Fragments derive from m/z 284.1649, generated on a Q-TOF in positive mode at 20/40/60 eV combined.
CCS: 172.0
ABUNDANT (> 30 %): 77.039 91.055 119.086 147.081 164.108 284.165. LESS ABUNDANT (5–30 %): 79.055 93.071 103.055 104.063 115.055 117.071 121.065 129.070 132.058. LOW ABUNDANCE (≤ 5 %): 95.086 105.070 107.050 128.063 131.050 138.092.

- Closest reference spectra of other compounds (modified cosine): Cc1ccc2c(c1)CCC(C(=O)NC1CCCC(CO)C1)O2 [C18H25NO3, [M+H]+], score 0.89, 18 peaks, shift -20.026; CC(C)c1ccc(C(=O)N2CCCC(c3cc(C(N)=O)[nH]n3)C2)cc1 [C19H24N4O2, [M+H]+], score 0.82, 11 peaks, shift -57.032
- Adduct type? [M+H]+
- Possible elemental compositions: C11H21N7S (-1.0 ppm), C18H21NO2 (+1.4 ppm), C15H22FNO3 (-2.6 ppm), C12H23F2NO4 (-6.7 ppm); 18 CHNOPSFCl formulas within 10 ppm
- What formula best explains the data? C18H21NO2
- Fragmentation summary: 147.081 C10H11O+; 119.086 C9H11+; 91.055 C7H7+
- Which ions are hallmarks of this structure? 121.065 = methoxybenzyl; 91.055 = benzyl/tropylium; 77.039 = phenyl
- Compound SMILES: c1cc(OC)c(O)cc1CNC1CCCc2ccccc21
